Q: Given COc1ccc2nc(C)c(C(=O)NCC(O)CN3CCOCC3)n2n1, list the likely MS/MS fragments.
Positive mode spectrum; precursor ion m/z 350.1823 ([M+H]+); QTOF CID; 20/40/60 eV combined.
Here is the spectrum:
tall (> 30 %): [190.0621	350.1835]
medium (5–30 %): [263.1148	126.0919	187.1085	332.1728	135.0558	164.0826]
short (≤ 5 %): [162.0669	189.0781	100.0760	163.0535]
CCS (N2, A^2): 180.3
